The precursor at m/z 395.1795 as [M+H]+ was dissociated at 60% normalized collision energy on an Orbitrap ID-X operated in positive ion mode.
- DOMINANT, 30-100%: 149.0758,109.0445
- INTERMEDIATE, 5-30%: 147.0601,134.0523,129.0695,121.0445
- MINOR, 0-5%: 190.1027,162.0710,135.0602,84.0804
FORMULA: C20H27FN2O3S
PRECURSOR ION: C20H28FN2O3S+
FRAGMENTS: 149.0758 C10H10F+; 147.0601 C10H8F+; 129.0695 C10H9+; 121.0445 C8H6F+; 109.0445 C7H6F+
DIAGNOSTIC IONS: 109.0445 = fluorobenzyl
SMILES: C1CC(N2CCS(=O)(=O)CC2)CCN1C(=O)C1(c2cccc(F)c2)CCC1
